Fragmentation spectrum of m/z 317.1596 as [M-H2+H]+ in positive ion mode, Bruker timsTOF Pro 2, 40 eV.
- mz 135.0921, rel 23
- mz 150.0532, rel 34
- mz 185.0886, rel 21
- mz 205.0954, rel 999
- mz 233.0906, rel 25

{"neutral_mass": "318.1692", "candidate_formulas": "C12H26F3N2O2P (-1.3 ppm), C16H30O2S2 (-2.4 ppm), C16H22N4O3 (-3.8 ppm), C8H24ClFN8O2 (-4.7 ppm), C19H26O2S (+8.2 ppm); 27 CHNOPSFCl formulas within 10 ppm", "formula": "C16H22N4O3", "fragments": "205.0954 C11H13N2O2+; 150.0532 C8H8NO2+", "smiles": "n1oc(C(C)Nc2ccc(CNC(=O)OC)cc2)nc1CCC"}
